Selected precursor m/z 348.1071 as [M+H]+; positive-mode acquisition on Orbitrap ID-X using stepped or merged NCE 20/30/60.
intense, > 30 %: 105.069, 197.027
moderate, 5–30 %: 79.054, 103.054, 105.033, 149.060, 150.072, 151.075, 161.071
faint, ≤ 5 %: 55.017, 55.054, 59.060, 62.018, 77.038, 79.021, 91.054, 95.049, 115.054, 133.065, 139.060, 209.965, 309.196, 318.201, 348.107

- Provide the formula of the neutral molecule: C15H19F2NO4S
- Any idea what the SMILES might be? O=S(=O)(c1ccc2c(c1)CCCO2)N1CCOCC1CC(F)F
